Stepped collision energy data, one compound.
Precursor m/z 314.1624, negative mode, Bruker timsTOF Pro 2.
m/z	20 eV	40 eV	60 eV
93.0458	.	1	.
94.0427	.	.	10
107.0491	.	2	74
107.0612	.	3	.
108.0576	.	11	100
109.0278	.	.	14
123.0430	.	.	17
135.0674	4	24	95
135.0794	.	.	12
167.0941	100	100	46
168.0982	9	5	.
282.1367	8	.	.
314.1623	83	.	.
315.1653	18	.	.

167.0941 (C7H11N4O-) rules the low-energy spectrum, and 108.0576 (C5H6N3-) rules the high-energy one.
ADDUCT	[M-H]-
FORMULA	C16H21N5O2
SMILES	COC1CN(C(=O)CCc2cncc(C)c2)CC1c1c[nH]nn1
NAME	1-[(3S,4S)-3-methoxy-4-(1H-1,2,3-triazol-4-yl)pyrrolidin-1-yl]-3-(5-methylpyridin-3-yl)propan-1-one
